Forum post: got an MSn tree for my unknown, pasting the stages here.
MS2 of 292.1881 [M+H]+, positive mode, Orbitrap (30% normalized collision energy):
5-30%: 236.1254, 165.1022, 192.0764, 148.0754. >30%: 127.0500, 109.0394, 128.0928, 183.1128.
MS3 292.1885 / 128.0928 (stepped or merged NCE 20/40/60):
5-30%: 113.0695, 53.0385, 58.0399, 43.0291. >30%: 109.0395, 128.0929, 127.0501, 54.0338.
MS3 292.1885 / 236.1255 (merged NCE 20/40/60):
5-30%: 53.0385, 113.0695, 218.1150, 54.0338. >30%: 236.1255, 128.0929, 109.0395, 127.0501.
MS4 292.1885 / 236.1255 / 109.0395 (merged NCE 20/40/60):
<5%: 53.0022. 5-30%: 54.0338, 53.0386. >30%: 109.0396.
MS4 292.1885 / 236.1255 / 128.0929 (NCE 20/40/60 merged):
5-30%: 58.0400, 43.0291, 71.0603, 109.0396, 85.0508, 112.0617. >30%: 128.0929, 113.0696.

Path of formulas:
C13H22N7O+, minus C9H12N2O gives C4H10N5+
C13H22N7O+, minus C4H8 gives C9H14N7O+, minus C4H9N5 gives C5H5N2O+
C13H22N7O+, minus C4H8 gives C9H14N7O+, minus C5H4N2O gives C4H10N5+
1. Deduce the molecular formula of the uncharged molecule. C13H21N7O
2. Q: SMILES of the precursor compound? Cc1cc(C(=O)Nc2nc(N(C)C)n[nH]2)nn1C(C)(C)C
